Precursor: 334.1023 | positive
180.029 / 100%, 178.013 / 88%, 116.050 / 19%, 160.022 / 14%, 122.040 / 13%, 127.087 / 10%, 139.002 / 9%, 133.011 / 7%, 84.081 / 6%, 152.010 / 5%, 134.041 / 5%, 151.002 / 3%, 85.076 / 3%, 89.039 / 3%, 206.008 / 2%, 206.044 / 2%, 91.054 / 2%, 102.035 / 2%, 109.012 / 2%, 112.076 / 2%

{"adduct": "[M+H]+", "candidate_formulas": "C16H16FN3O2S (+0.9 ppm), C14H18F2NO4P (+2.6 ppm), C12H17F5NO2P (+10.0 ppm); 71 CHNOPSFCl formulas within 10 ppm", "formula": "C16H16FN3O2S", "fragments": "180.029 C9H7FNS+; 178.013 C9H5FNS+; 160.022 C9H6NS+", "groups": "amide, lactam, benzene ring, piperazine, thiazole, aryl fluoride", "smiles": "CC1(C)C(=O)NCCN1C(=O)c1cnc(-c2ccccc2F)s1", "instrument": "Bruker timsTOF Pro 2", "collision_energy": "60 eV", "ccs": "178.7"}
